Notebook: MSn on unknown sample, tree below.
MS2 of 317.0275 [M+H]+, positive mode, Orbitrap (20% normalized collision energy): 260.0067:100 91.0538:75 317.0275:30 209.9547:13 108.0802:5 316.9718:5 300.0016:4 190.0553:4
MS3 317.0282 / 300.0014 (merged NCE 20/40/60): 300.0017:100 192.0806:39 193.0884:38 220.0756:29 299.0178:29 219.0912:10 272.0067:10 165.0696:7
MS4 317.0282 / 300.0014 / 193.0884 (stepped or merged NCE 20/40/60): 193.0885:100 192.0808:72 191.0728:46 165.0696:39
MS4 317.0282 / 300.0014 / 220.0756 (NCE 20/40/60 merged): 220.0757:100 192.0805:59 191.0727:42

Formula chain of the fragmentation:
C15H14BrN2O+, minus H3N gives C15H11BrNO+, minus CBrO gives C14H11N+
C15H14BrN2O+, minus H3N gives C15H11BrNO+, minus BrH gives C15H10NO+
- Proposed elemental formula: C15H13BrN2O
- Structure, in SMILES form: c1cccc(C2NCC(=O)Nc3ccc(Br)cc32)c1
